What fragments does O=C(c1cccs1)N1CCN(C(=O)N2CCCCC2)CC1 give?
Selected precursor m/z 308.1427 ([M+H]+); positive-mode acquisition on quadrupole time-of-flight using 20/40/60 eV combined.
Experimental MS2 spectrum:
- high (over 30%): 112.0760
- mid (5 to 30%): 69.0701 / 110.9903 / 308.1427
- low (up to 5%): 84.0811
CCS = 165.3
